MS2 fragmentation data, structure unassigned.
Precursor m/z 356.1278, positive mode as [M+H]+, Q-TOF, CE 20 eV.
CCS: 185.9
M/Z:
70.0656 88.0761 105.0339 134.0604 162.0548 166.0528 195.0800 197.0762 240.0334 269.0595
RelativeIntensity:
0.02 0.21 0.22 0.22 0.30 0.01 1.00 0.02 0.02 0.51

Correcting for [M+H]+, the parent compound comes out at 356.1278 - 1.0073 = 355.1205 Da.
10 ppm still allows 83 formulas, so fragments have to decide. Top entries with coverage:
C13H15F2N7O3 +0.2 ppm, 100%
C15H21N3O5S +0.9 ppm, 100%
C14H19FN5O3P -1.2 ppm, 100%
C16H17N7OS -2.8 ppm, 100%
C16H14FN7O2 +3.4 ppm, 100%
Explained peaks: C15H21N3O5S ties C13H15F2N7O3. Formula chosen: C15H21N3O5S (+0.9 ppm, RDBE 7).
Subformula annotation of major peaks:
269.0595 C11H13N2O4S+, loss of morpholine (C4H9NO)
195.0800 C6H15N2O3S+, loss of C9H7NO2
162.0548 C9H8NO2+, loss of C6H14N2O3S
134.0604 C8H8NO+, loss of C7H14N2O4S
105.0339 C7H5O+, loss of C8H17N3O4S; benzoyl
88.0761 C4H10NO+, loss of C11H12N2O4S
Which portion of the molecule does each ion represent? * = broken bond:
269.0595 *S(=O)(=O)CCNC(=O)CNC(=O)c1ccccc1
195.0800 *NCCS(=O)(=O)N1CCOCC1
162.0548 *C(=O)CNC(=O)c1ccccc1
134.0604 *CNC(=O)c1ccccc1
Hit: N-[2-(morpholine-4-sulfonyl)ethyl]-2-(phenylformamido)acetamide, C15H21N3O5S, O=C(CNC(=O)c1ccccc1)NCCS(=O)(=O)N1CCOCC1
A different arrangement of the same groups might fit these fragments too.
